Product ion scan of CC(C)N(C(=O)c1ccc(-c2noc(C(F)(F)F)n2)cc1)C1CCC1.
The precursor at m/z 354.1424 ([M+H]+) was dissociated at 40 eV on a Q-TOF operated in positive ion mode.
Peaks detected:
144.0334 | 3; 145.0406 | 3; 213.0284 | 3 C9H4F3N2O+; 215.0438 | 5 C9H6F3N2O+
240.0389 | 6 C10H5F3N3O+; 241.0226 | 100 C10H4F3N2O2+; 258.0497 | 20 C10H7F3N3O2+; 300.0961 | 3 C13H13F3N3O2+
Collision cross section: 184.4
